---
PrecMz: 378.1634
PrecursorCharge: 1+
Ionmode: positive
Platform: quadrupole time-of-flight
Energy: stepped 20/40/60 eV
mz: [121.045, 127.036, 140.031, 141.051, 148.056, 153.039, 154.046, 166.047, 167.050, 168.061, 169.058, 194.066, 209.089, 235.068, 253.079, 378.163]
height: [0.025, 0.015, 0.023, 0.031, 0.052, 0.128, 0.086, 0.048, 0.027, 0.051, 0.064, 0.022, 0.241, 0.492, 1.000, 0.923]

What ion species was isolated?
[M+H]+
Formula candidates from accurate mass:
C14H25ClFN7S (-0.9 ppm), C19H21F2N3O3 (+2.7 ppm), C14H24FN5O4S (+7.5 ppm), C24H21F2NO (-7.9 ppm); 94 CHNOPSFCl formulas within 10 ppm
From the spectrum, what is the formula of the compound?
C19H21F2N3O3
Annotate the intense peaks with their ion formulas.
253.079 C12H11F2N2O2+; 235.068 C12H9F2N2O+; 209.089 C11H11F2N2+
Structural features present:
ester, amide, benzene ring, pyrazole, aryl fluoride
Compound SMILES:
Cc1nn(-c2ccc(F)cc2F)c(C)c1C(=O)OCC(=O)NC1CCCC1
Which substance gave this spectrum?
(cyclopentylcarbamoyl)methyl 1-(2,4-difluorophenyl)-3,5-dimethyl-1H-pyrazole-4-carboxylate
